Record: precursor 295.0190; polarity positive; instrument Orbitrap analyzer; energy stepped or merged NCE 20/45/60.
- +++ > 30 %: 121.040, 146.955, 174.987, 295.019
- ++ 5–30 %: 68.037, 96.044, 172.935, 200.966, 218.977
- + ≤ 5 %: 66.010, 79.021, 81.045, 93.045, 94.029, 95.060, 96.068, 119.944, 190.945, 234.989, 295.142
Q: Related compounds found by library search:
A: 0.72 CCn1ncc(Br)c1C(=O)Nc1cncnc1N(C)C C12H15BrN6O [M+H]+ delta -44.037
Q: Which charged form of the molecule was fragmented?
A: [M+H]+
Q: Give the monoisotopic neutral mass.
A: 294.0116
Q: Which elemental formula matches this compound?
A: C11H11BrN4O
Q: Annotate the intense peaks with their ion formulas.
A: 200.966 C6H6BrN2O+, 174.987 C5H8BrN2+, 172.935 C4H2BrN2O+, 146.955 C3H4BrN2+, 121.040 C6H5N2O+
Q: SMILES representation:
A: c1c(Br)c(C(=O)Nc2cccnc2)nn1CC
